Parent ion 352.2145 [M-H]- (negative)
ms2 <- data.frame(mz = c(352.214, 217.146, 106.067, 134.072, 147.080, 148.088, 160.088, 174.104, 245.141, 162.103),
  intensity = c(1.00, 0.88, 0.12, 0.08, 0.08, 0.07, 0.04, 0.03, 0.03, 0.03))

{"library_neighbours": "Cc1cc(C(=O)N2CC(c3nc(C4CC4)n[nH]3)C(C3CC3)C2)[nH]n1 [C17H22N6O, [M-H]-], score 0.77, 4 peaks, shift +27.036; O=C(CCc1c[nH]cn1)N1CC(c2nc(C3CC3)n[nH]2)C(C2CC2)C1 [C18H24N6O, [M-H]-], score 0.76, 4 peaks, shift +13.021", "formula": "C20H27N5O", "smiles": "CC(C(=O)N(C)c1ccccc1)N1CCC(c2n[nH]c(C3CC3)n2)CC1", "name": "2-[4-(5-cyclopropyl-1H-1,2,4-triazol-3-yl)piperidin-1-yl]-N-methyl-N-phenylpropanamide", "instrument": "Bruker timsTOF Pro 2", "collision_energy": "20/40/60 eV combined", "ccs": "189.9"}
